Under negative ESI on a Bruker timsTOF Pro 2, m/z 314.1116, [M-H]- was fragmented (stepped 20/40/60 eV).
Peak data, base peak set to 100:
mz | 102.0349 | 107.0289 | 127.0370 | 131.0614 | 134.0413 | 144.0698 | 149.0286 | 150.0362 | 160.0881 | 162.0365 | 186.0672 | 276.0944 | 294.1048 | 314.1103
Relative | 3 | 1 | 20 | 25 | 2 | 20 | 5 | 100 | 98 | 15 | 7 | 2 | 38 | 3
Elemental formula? C17H15F2N3O
Neutral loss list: FH (hydrogen fluoride) to 294.1048
What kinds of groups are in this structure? amide; benzene ring; imidazole; aryl fluoride
Molecular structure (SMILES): Cc1ccc2[nH]c(CNC(=O)Cc3c(F)cccc3F)nc2c1
